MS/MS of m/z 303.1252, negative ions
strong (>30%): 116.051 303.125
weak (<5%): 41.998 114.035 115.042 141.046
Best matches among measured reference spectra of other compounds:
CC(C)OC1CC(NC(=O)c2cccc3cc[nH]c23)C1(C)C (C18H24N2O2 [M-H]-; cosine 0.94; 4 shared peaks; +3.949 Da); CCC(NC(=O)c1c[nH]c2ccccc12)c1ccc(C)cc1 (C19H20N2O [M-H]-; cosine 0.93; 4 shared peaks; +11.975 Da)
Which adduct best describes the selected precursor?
[M-H]-
Formula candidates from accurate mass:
C18H16N4O (+0.2 ppm), C18H24S2 (+1.8 ppm), C15H25FOS2 (-2.0 ppm), C11H22F2O7 (-2.9 ppm); 18 CHNOPSFCl formulas within 5 ppm
MolecularFormula:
C18H16N4O
Formula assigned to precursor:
C18H15N4O-
Formula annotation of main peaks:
116.051 C8H6N-, 115.042 C8H5N-
Please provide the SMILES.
Cn1cnc2cc(CNC(=O)c3ccc4cc[nH]c4c3)ccc21
Name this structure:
N-[(1-METHYL-1H-1,3-BENZODIAZOL-5-YL)METHYL]-1H-INDOLE-6-CARBOXAMIDE
Instrument:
Orbitrap ID-X, MSn scans merged into one pseudo-MS2
CE:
stepped or merged NCE 20/40/60
